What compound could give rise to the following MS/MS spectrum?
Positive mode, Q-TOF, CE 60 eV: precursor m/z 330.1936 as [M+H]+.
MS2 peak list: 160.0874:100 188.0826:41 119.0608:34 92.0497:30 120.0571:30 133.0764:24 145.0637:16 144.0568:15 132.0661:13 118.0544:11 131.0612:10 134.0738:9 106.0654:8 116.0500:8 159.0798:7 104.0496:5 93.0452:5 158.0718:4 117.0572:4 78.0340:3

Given [M+H]+, one obtains M = 330.1936 - 1.0073 = 329.1863 Da.
With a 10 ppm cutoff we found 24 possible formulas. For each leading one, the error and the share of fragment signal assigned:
C17H23N5O2 +3.5 ppm, 94%
C12H21F2N9 -7.5 ppm, 86%
C22H23N3 -8.7 ppm, 80%
Consensus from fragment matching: C17H23N5O2 (+3.5 ppm error, RDBE 9).
Here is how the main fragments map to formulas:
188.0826 C10H10N3O+, loss of C7H14N2O
160.0874 C9H10N3+, loss of C8H14N2O2
133.0764 C8H9N2+, loss of C9H15N3O2
119.0608 C7H7N2+, loss of C10H17N3O2
92.0497 C6H6N+, loss of C11H18N4O2
So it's Cc1nc2c(cc1C(=O)NC(C)CN1CCCC1=O)c(C)nn2C, which fits C17H23N5O2.
